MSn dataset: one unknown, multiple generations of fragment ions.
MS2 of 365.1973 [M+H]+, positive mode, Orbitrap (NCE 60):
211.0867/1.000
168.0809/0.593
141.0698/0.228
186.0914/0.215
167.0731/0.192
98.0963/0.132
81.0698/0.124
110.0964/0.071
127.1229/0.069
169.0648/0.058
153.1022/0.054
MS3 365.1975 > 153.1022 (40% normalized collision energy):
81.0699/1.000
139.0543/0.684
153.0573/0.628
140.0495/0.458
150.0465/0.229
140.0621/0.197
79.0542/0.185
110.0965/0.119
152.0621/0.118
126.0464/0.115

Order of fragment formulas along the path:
C21H25N4O2+ -(C13H12N2O)-> C8H13N2O+
- Which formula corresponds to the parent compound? C21H24N4O2
- Assigned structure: N(C(=O)N1CC(=O)NC2CCCCC21)c1ccc(-c2ccccc2)c(C)n1
